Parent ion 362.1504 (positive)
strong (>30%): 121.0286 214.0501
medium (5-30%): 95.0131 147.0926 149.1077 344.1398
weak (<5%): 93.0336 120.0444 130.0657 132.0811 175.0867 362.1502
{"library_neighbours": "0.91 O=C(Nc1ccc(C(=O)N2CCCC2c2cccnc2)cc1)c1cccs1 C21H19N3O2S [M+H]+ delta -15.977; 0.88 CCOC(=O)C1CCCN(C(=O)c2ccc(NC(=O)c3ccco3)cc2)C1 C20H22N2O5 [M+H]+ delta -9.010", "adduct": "[M+H]+", "formula": "C21H19N3O3", "fragments": "344.1398 C21H18N3O2+; 214.0501 C12H8NO3+; 149.1077 C9H13N2+; 147.0926 C9H11N2+; 95.0131 C5H3O2+", "rdbe": "14", "smiles": "c1cncc(C2CCCN2C(=O)c2ccc(NC(=O)c3ccco3)cc2)c1", "name": "N-{4-[2-(pyridin-3-yl)pyrrolidine-1-carbonyl]phenyl}furan-2-carboxamide", "instrument": "Bruker timsTOF Pro 2", "collision_energy": "40 eV", "ccs": "182.6"}
